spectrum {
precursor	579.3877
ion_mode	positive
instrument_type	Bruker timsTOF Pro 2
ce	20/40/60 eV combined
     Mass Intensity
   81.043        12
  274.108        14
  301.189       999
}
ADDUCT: [2M+Na]+
FORMULA: C16H26N2O2
PRECURSOR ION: C32H52N4NaO4+
FRAGMENTS: 301.189 C16H26N2NaO2+
SMILES: C1CC(NC(C)=O)CCN1C(=O)CC1CC2CCC1C2
